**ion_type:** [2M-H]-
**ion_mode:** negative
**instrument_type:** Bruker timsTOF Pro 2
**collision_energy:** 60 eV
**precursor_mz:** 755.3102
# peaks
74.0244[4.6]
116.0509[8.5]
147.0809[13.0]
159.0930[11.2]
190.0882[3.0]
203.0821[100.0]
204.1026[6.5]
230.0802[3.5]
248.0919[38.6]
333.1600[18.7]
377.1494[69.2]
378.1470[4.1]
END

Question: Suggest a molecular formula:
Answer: C22H22N2O4
Question: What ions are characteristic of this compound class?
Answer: 74.0244 = glycinate
Question: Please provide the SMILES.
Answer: O=C(CC1CCOc2ccccc21)NC(Cc1c[nH]c2ccccc12)C(=O)O
Question: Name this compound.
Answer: 2-[2-(3,4-dihydro-2H-1-benzopyran-4-yl)acetamido]-3-(1H-indol-3-yl)propanoic acid
